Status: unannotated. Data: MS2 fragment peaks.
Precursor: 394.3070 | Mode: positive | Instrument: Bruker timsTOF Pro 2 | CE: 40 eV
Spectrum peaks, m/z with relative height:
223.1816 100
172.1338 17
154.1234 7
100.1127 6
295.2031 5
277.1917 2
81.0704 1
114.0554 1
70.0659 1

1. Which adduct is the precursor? [M+H]+
2. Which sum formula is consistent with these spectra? C22H39N3O3
3. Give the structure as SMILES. CC1CCN(C2CCC(NC(=O)N3CCCC3C3COCCC3O)CC2)CC1
